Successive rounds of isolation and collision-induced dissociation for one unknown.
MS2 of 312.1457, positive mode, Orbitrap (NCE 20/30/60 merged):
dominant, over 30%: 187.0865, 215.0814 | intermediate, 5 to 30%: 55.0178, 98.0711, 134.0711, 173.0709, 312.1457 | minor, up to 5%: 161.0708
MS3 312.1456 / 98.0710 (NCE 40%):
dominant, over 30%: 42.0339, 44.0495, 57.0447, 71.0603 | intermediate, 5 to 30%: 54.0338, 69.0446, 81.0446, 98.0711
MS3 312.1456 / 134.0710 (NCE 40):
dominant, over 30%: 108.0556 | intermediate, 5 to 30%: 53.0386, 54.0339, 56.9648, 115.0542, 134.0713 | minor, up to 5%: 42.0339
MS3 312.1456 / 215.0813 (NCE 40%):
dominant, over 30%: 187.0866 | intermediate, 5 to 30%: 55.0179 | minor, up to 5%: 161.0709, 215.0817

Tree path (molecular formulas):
C16H18N5O2+, minus C12H10N2O2 gives C4H8N3+
C16H18N5O2+, minus C9H10N2O2 gives C7H8N3+
C16H18N5O2+, minus C4H7N3 gives C12H11N2O2+
adduct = [M+H]+
formula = C16H17N5O2
smiles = [nH]1c(CCCC(=O)Nc2cnn(C)c2)nc(=O)c2ccccc12
